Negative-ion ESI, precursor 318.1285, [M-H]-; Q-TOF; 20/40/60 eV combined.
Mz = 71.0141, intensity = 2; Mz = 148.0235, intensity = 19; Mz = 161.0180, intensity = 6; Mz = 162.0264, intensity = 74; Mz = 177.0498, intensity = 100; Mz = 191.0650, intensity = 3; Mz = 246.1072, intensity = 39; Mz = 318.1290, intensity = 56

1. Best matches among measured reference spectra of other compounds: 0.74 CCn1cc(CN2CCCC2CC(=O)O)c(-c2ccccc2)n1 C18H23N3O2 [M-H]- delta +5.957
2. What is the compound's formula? C16H21N3O2S
3. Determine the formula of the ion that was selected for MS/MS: C16H20N3O2S-
4. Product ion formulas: 246.1072 C13H16N3S-, 177.0498 C9H9N2S-, 162.0264 C8H6N2S-
5. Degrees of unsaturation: 8
6. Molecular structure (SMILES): Cc1cccc2nc(N3CCN(CCC(=O)O)CC3C)sc12
